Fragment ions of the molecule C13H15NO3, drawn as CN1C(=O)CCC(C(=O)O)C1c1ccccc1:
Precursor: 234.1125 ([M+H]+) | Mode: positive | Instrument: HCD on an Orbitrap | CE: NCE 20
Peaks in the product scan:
picco 234.1123 int. 513 "C13H16NO3+"; picco 216.1018 int. 250 "C13H14NO2+"; picco 190.1225 int. 84 "C12H16NO+"; picco 185.0596 int. 999 "C12H9O2+"; picco 157.0647 int. 70 "C11H9O+"; picco 143.0491 int. 161 "C10H7O+"
